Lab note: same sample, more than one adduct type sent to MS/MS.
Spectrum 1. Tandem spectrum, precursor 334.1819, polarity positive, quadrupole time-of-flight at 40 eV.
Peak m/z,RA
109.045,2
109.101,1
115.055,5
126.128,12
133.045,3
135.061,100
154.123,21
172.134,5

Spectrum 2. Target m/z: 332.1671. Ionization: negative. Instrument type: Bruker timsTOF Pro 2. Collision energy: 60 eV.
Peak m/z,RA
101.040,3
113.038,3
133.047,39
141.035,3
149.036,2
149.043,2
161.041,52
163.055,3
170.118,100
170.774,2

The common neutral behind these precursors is 333.1746 from 334.1819 as [M+H]+, 333.1744 from 332.1671 as [M-H]-.
- Which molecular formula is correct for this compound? C19H24FNO3
- Which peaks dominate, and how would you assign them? from the [M-H]- precursor, 170.118 C9H16NO2-, 161.041 C10H6FO-, 141.035 C10H5O-, 133.047 C9H6F-
- Proposed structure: CC(C)(C(=O)O)C1CCCN(C(=O)C2CCc3cc(F)ccc32)C1
